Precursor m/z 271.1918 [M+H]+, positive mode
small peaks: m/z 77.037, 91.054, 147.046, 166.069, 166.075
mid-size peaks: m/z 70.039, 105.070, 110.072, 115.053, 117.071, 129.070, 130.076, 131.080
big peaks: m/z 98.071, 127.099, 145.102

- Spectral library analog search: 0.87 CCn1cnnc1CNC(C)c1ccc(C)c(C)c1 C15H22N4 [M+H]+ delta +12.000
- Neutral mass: 270.1844
- Best-fit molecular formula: C16H22N4
- Do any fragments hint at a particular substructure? 91.054 = benzyl/tropylium, 77.037 = phenyl
- Rings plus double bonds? 8
- Please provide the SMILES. CCn1cnnc1CNC1c2cc(C)ccc2CC1C
- Instrument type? Bruker timsTOF Pro 2
- Collision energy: 40 eV
- Collision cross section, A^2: 165.8
